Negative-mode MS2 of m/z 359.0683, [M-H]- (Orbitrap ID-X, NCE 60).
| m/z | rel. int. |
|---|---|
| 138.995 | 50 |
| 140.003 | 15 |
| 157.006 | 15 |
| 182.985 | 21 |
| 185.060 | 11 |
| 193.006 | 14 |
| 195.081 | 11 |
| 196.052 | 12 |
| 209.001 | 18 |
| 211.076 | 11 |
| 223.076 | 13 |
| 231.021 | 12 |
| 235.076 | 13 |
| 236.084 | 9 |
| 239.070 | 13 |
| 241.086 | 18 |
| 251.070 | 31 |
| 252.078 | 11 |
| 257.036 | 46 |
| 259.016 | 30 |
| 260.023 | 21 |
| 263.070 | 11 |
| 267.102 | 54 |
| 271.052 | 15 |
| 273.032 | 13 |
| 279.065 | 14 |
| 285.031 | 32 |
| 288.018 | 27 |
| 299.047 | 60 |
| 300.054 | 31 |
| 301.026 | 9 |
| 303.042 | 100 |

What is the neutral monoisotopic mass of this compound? 360.0765. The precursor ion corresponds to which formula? C19H16ClO5-. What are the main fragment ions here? 303.042 C16H12ClO4-, 299.047 C17H12ClO3-, 285.031 C16H10ClO3-, 267.102 C17H15O3-, 138.995 C7H4ClO-. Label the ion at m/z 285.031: C16H10ClO3-. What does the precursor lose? C3H6O2 (C3H6O2 (methyl acetate or propionic acid)) to 285.031. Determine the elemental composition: C19H17ClO5. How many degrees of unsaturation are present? 11. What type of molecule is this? Phenylpropanoids and polyketides / Depsides and depsidones. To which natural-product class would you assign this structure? Polyketides > Aromatic polyketides. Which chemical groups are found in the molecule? lactone; phenol; benzene ring; aryl chloride. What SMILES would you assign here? Cc1c(Cl)c(O)cc2c1C(=O)Oc1c(C)c(O)cc(C(C)=CC)c1O2. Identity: 2-Chlorounguinol. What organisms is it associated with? Aspergillus unguis.
